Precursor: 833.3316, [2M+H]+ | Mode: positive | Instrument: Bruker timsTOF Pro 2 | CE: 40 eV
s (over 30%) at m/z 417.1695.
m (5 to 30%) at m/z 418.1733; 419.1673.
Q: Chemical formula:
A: C21H25ClN4O3
